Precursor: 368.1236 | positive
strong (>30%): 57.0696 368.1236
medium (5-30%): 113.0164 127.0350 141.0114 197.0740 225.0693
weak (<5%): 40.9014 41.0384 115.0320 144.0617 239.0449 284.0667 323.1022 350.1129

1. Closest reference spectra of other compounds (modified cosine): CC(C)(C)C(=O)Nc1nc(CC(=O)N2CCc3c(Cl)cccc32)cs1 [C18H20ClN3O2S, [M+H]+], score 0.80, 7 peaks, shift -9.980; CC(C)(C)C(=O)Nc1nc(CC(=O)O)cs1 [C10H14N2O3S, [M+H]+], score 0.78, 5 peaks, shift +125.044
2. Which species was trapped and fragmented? [M+H]+
3. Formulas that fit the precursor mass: C17H19F2N3O2S (-0.8 ppm), C9H23F2N5O4S2 (+1.0 ppm), C20H18FN3OS (+2.3 ppm), C13H23Cl2N5O3 (-4.0 ppm), C12H14F5N7O (-4.6 ppm); 48 CHNOPSFCl formulas within 5 ppm
4. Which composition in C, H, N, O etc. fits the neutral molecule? C17H19F2N3O2S
5. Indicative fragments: 57.0696 = butyl cation
6. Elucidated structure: CC(C)(C)C(=O)Nc1nc(CC(=O)NCc2c(F)cccc2F)cs1
7. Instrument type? Orbitrap ID-X
8. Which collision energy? merged NCE 20/45/60
